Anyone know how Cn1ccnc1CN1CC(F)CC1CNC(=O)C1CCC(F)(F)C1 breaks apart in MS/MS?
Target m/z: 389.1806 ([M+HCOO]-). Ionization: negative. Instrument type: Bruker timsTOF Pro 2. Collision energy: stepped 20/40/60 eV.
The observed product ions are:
343.1744: 999 / 323.1690: 858 / 303.1625: 815 / 283.1575: 45
CCS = 189.1
